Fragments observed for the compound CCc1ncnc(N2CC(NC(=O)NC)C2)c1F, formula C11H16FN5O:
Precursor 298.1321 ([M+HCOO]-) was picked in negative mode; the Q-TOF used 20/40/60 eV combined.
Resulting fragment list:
```
(140.063 100) "C6H7FN3-"
(195.105 98) "C9H12FN4-"
(252.128 57) "C11H15FN5O-"
(125.039 18)
(146.072 8) "C8H8N3-"
(232.121 7)
(120.056 5) "C6H6N3-"
(111.059 5)
(158.064 4)
(118.042 3)
(131.050 3)
(90.009 3) "C4N3-"
```
Collision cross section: 173.5
